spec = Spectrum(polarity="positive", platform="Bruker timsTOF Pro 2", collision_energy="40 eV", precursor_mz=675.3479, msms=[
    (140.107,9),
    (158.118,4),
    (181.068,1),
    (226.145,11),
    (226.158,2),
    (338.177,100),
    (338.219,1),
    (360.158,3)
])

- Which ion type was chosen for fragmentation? [2M+H]+
- Which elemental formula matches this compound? C18H24FNO4
- Write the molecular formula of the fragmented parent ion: C36H49F2N2O8+
- Compute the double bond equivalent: 7
- SMILES: O=C(O)CCC1CCCN(C(=O)CCCOc2ccccc2F)C1
